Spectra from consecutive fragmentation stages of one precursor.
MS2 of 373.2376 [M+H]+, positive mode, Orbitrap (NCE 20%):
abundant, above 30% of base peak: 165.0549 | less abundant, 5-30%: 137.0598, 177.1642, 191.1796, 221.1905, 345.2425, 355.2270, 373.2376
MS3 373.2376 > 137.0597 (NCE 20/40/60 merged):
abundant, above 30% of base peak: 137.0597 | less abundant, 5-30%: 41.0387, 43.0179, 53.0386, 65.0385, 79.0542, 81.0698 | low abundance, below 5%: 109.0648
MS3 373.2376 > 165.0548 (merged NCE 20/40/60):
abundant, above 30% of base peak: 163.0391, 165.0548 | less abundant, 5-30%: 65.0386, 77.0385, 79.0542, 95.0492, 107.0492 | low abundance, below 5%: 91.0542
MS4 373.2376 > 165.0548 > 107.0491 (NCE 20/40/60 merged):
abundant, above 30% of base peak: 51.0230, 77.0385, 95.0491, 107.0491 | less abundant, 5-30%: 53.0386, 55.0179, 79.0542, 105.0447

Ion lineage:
C23H33O4+ -(C15H24O2)-> C8H9O2+
C23H33O4+ -(C14H24O)-> C9H9O3+ -(C2H2O2)-> C7H7O+
1. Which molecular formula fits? C23H32O4
2. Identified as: LL-Z1272.Episilon
3. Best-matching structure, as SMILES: CC(=CCc1c(O)cc(C)c(C=O)c1O)CCC1(C)C(C)CCC(=O)C1C
